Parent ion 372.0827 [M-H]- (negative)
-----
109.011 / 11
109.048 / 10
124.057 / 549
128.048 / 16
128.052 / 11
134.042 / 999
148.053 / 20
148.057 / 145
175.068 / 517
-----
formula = C18H16FN3O3S
fragments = 175.068 C10H8FN2-
smiles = Cc1cc(F)ccc1-n1ccc(C(=O)NC(CC(=O)O)c2ccsc2)n1
instrument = Bruker timsTOF Pro 2
collision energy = 60 eV
ccs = 193.7
